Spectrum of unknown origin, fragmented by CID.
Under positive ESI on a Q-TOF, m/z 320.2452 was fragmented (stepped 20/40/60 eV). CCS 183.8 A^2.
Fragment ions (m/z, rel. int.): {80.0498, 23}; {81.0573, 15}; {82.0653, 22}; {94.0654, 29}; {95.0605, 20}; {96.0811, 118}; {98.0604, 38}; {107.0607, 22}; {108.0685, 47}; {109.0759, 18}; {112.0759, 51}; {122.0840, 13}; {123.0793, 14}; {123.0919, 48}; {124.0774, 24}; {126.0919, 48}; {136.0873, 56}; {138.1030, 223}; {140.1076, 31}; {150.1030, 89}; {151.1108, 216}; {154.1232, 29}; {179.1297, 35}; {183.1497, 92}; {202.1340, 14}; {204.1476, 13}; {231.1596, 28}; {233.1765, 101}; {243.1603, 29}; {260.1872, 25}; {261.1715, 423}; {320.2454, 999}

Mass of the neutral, [M+H]+ basis: 320.2452 - 1.0073 = 319.2379 Da
A 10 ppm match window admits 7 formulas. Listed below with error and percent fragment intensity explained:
C14H30FN5O2 -1.3 ppm, 27%
C17H29N5O +2.2 ppm, 95%
C15H34N3O2P -2.9 ppm, 26%
C16H33NO5 +6.4 ppm, 24%
C14H33N5OS -8.3 ppm, 23%
We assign C17H29N5O, which fits the MS/MS peaks best (+2.2 ppm; RDBE = 6).
Taking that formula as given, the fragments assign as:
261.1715 C14H21N4O+, loss of C3H9N
233.1765 C13H21N4+, loss of C4H9NO
183.1497 C10H19N2O+, loss of C7H11N3
150.1030 C8H12N3+, loss of C9H18N2O
138.1030 C7H12N3+, loss of C10H18N2O
136.0873 C7H10N3+, loss of C10H20N2O
96.0811 C6H10N+, loss of C11H20N4O
Explained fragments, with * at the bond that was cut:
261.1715 *C(=O)C1CCN(Cc2cc(C)nc(N(C)C)n2)CC1
233.1765 *C1CCN(Cc2cc(C)nc(N(C)C)n2)CC1
183.1497 *CN1CCC(C(=O)NC(C)C)CC1
150.1030 *Cc1cc(C)nc(N(C)C)n1
Structure: Cc1cc(CN2CCC(C(=O)NC(C)C)CC2)nc(N(C)C)n1 (C17H29N5O).
